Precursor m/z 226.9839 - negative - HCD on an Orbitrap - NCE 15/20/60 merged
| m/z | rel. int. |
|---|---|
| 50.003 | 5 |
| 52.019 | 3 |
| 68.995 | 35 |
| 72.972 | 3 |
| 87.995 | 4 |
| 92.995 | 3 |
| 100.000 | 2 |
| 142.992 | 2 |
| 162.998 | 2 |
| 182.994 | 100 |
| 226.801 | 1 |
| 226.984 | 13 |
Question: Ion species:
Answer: [M-H]-
Question: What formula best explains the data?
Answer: C6H4ClF3N2O2
Question: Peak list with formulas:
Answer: 182.994 C5H3ClF3N2-, 68.995 CF3-
Question: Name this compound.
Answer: 4-chloro-1-methyl-5-(trifluoromethyl)-1H-pyrazole-3-carboxylic acid
Question: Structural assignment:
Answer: Cn1nc(C(=O)O)c(Cl)c1C(F)(F)F
